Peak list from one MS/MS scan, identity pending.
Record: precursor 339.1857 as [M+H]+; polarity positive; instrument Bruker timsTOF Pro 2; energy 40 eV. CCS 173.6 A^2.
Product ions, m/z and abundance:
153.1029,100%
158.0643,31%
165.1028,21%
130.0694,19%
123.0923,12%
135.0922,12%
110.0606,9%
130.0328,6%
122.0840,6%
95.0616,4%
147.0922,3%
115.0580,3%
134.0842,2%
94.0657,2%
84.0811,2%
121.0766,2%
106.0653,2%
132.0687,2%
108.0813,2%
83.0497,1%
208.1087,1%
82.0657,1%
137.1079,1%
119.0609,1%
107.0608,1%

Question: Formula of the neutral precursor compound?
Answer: C16H26N4O2S
Question: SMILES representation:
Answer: CSC1CCN(C(=O)NCC2CCOC2c2ccnn2C)CC1
